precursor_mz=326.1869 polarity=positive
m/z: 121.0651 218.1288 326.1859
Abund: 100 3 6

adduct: [M+H-H2O]+
neutral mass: 343.1896
formula: C19H25N3O3
smiles: Cc1noc(C)c1C(C)NC(=O)N1CCOC(Cc2ccccc2)C1
instrument: Bruker timsTOF Pro 2
collision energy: 20 eV
ccs: 183.8
